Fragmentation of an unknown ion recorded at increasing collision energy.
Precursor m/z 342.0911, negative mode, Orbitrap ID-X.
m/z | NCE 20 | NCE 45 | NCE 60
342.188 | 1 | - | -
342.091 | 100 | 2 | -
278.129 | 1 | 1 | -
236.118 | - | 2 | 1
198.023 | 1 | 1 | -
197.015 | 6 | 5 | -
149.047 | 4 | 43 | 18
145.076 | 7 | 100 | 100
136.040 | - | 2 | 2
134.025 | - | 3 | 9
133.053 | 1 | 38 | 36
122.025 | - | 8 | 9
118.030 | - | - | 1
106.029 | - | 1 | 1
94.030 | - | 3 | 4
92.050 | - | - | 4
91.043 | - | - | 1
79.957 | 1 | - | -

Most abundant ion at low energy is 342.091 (C17H16N3O3S-); at high energy it is 145.076 (C9H9N2-).
1. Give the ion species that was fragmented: [M-H]-
2. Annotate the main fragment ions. 145.076 C9H9N2-; 133.053 C8H7NO-
3. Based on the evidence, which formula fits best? C17H17N3O3S
4. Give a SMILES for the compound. c12cc(C)c(C)cc1ncn2S(=O)(=O)c1ccc(NC(C)=O)cc1
